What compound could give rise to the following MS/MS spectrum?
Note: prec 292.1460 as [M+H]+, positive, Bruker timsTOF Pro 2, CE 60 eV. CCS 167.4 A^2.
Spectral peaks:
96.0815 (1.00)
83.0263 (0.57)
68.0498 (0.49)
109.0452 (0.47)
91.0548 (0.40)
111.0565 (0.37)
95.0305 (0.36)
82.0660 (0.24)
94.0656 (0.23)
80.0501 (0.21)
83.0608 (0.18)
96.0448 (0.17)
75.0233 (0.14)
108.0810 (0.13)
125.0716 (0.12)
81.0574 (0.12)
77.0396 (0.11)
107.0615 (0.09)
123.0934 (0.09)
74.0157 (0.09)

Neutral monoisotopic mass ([M+H]+): 292.1460 - 1.0073 = 291.1387 Da
Mass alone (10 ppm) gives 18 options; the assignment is C15H18FN3O2, error +1.4 ppm, RDBE 8.
Reading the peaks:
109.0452 C7H6F+, loss of C8H13N3O2; fluorobenzyl
96.0815 C6H10N+, loss of C9H9FN2O2
95.0305 C6H4F+, loss of C9H15N3O2
94.0656 C6H8N+, loss of C9H11FN2O2
83.0608 C4H7N2+, loss of C11H12FNO2
82.0660 C5H8N+, loss of C10H11FN2O2
68.0498 C4H6N+, loss of C11H13FN2O2
Fragmentation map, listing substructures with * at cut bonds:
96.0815 *CCN1CCC(*)C1
95.0305 *c1ccccc1F
94.0656 *CCN1CCC(*)C1
82.0660 *CN1CCC(*)C1
Match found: C15H18FN3O2 / c1cccc(OCCN2CCC(c3nc(C)no3)C2)c1F
